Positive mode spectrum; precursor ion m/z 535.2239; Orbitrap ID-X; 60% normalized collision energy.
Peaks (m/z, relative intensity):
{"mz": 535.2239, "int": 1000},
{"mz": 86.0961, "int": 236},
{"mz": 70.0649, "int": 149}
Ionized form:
[M]+
Molecular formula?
C33H31N2O5+
Write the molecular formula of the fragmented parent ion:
C33H31N2O5+
Interpreted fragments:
86.0961 C5H12N+; 70.0649 C4H8N+
Top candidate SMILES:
O=C(O)c1ccc(C(=O)O)c(C2=c3cc4c5c(c3Oc3c2cc2c6c3CCCN6CCC2)CCC[N+]=5CCC4)c1
